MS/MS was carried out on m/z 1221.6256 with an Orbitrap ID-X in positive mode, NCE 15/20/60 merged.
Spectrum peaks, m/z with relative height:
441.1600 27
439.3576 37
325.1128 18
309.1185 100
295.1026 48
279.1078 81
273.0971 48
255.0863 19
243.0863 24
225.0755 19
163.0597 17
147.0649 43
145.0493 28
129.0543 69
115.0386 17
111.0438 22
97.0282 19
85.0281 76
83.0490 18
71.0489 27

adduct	[M+H]+
neutral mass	1220.6190
formula	C59H96O26
fragments	309.1185 C12H21O9+, 279.1078 C11H19O8+, 273.0971 C12H17O7+, 129.0543 C6H9O3+, 85.0281 C4H5O2+
class	Lipids and lipid-like molecules > Prenol lipids
np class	Terpenoids > Triterpenoids > Oleanane triterpenoids
smiles	CC1OC(OC2C(CO)OC(OCC3OC(OC(=O)C45CCC(C)(C)CC4C4=CCC6C7(C)CCC(OC8OCC(O)C(O)C8OC8OC(CO)C(O)C(O)C8O)C(C)(C)C7CCC6(C)C4(C)CC5)C(O)C(O)C3O)C(O)C2O)C(O)C(O)C1O
name	Ciwujianoside A1
